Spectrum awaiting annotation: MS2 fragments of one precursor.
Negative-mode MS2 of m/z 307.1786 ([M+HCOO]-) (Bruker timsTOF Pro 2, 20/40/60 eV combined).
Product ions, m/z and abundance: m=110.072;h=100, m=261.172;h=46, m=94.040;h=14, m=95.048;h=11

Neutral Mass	262.1794
Precursor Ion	C15H23N4O3-
Formula	C14H22N4O
Groups	amide
Smiles	CC(C)c1nncn1CCNC(=O)C1CC1C1CC1
